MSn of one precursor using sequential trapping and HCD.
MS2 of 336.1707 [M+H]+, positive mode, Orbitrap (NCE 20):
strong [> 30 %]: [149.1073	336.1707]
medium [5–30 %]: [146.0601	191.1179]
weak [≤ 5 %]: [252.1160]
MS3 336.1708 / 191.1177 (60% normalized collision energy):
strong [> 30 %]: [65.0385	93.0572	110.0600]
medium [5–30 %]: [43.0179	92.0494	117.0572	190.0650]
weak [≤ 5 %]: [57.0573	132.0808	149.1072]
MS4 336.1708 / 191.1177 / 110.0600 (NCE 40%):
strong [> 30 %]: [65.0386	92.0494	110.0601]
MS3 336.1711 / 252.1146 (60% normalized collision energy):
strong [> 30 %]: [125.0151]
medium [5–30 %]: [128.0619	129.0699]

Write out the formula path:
C20H22N3O2+, minus C9H7NO gives C11H15N2O+, minus C5H7N gives C6H8NO+
Question: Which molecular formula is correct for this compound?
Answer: C20H21N3O2
Question: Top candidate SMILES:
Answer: O=C1CC(CC(=O)N(Cc2ccccn2)C2CC2)c2ccccc2N1
